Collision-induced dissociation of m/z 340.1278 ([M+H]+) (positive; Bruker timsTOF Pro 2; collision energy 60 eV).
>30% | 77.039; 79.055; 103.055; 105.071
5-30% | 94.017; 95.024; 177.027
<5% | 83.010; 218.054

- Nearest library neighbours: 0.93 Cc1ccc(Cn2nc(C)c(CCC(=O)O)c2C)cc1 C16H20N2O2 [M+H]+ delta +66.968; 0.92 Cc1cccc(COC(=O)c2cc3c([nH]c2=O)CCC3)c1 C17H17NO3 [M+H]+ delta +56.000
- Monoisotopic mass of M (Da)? 339.1195
- So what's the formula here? C16H16F3N3O2
- Which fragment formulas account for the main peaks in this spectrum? 177.027 C6H4F3N2O+; 95.024 C4H3N2O+; 94.017 C4H2N2O+
- Unsaturation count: 9
- What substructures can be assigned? amide; benzene ring; trifluoromethyl
- SMILES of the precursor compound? CN(CCc1ccccc1)C(=O)c1ccc(OCC(F)(F)F)nn1
